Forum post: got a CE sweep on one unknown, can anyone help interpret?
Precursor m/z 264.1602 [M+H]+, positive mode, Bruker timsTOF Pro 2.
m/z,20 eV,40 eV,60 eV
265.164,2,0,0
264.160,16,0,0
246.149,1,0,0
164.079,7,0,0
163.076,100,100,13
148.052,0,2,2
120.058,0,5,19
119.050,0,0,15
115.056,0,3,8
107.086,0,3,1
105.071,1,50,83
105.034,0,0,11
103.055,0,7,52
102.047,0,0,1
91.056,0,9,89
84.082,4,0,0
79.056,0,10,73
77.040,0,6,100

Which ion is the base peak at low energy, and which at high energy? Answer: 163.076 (C10H11O2+) and 77.040 (C6H5+), respectively.
Question: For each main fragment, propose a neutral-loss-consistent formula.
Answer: 163.076 C10H11O2+; 120.058 C8H8O+; 119.050 C8H7O+; 105.071 C8H9+; 105.034 C7H5O+; 103.055 C8H7+; 91.056 C7H7+; 77.040 C6H5+
Question: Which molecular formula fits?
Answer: C15H21NO3
Question: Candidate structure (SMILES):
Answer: COc1c(C)cc(C(=O)N2CCCC2CO)cc1C
